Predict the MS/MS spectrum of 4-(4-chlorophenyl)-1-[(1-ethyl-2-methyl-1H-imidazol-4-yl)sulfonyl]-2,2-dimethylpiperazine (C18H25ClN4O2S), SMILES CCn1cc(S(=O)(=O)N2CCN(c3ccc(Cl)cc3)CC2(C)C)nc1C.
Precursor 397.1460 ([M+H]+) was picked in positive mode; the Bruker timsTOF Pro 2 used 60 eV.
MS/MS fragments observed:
154.0423;100 C8H9ClN+
173.0383;40
181.0536;34 C7H9N4S+
109.0762;26 C6H9N2+
158.0969;21 C11H12N+
118.0652;18 C8H8N+
119.0731;15 C8H9N+
140.0264;14 C7H7ClN+
CCS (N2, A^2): 188.9
